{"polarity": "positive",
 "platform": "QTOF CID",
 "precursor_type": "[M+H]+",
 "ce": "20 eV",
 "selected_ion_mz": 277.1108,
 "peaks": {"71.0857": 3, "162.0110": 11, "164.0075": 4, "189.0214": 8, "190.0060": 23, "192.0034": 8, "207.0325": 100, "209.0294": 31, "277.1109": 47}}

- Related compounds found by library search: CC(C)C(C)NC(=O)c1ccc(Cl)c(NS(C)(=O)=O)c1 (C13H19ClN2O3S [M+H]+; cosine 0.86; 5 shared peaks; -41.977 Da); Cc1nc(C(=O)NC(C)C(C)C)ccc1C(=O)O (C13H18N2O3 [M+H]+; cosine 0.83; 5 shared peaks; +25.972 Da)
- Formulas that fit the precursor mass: C15H17ClN2O (+2.1 ppm), C8H19F2N2O4P (-5.5 ppm), C18H13FN2 (-10.0 ppm); 27 CHNOPSFCl formulas within 10 ppm
- What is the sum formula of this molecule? C15H17ClN2O
- Degrees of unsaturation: 8
- Predicted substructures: amide, benzene ring, pyridine, aryl chloride
- Predicted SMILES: CC(C)C(C)NC(=O)c1cc(Cl)c2ccccc2n1
- Identified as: 4-chloro-N-(3-methylbutan-2-yl)quinoline-2-carboxamide
